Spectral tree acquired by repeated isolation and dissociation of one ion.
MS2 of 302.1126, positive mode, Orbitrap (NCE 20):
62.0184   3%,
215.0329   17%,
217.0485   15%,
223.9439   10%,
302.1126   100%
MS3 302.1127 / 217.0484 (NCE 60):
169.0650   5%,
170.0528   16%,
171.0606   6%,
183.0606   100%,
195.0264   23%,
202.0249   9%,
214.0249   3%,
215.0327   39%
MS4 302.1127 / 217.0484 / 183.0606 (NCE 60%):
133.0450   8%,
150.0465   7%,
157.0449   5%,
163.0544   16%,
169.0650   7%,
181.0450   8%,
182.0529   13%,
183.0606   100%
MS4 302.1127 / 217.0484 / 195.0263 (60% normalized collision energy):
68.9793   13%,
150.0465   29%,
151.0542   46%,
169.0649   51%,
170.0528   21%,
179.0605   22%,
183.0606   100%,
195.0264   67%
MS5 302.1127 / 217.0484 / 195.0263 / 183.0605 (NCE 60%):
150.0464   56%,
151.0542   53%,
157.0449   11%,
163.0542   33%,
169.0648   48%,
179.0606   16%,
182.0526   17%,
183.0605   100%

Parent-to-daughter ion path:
C16H17FN3S+, minus C3H7N3 gives C13H10FS+, minus H2S gives C13H8F+
C16H17FN3S+, minus C3H7N3 gives C13H10FS+, minus FH3 gives C13H7S+
adduct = [M+H]+
formula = C16H16FN3S
smiles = Fc1ccc(Sc2ccccc2CNC2=NCCN2)cc1
